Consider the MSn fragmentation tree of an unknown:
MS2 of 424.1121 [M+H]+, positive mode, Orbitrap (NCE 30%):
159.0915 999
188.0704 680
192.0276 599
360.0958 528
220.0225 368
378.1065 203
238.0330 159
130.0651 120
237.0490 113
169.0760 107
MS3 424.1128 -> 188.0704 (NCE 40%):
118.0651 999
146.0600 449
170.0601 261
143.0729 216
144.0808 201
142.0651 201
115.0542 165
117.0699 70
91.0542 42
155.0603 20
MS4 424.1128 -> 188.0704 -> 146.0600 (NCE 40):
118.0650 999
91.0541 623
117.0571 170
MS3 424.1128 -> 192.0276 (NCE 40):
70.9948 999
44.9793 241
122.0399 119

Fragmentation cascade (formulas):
C22H19FN3O3S+ -(C11H9FN2OS)-> C11H10NO2+ -(C2H2O)-> C9H8NO+
C22H19FN3O3S+ -(C12H12N2O3)-> C10H7FNS+
formula	C22H18FN3O3S
smiles	O=C(Cc1csc(-c2ccc(F)cc2)n1)NC(Cc1c[nH]c2ccccc12)C(=O)O
